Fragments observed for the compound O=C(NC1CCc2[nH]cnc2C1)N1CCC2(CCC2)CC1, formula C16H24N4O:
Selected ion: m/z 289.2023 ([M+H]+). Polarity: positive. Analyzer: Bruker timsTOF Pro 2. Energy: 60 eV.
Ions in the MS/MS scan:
>30%: 94.0659 [C6H8N+], 95.0611 [C5H7N2+], 104.0502 [C7H6N+], 121.0770 [C7H9N2+], 164.0826 [C8H10N3O+] | 5-30%: 77.0392 [C6H5+], 98.0972 [C6H12N+], 119.0611 [C7H7N2+], 126.1287 [C8H16N+] | <5%: 81.0702 [C6H9+], 84.0814 [C5H10N+], 93.0584 [C6H7N+]
